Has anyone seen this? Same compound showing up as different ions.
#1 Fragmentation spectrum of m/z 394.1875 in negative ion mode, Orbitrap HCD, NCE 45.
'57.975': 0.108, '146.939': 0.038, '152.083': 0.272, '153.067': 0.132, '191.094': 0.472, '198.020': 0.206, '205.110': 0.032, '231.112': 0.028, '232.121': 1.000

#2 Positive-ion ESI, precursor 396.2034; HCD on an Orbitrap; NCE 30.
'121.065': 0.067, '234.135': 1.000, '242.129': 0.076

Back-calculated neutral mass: 395.1948 from 394.1875 as [M-H]-; 395.1961 from 396.2034 as [M+H]+.
FORMULA: C21H25N5O3
FRAGMENTS: from the [M+H]+ precursor, 242.129 C14H16N3O+; 234.135 C11H16N5O+; 121.065 C8H9O+
SMILES: CCCc1cc(=O)nc(-n2nc(C)cc2NC(=O)CCc2ccc(OC)cc2)[nH]1
